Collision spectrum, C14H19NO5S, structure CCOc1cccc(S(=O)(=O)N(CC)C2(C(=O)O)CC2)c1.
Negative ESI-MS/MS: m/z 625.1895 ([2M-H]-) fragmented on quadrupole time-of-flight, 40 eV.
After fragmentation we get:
{"x": [312.0908, 185.0285, 148.0454, 185.0252, 177.0917, 240.0665],
 "ab": [100, 16, 5, 3, 3, 2],
 "annotation": ["C14H18NO5S-", "C8H9O3S-", "C5H10NO2S-", "", "", ""]}
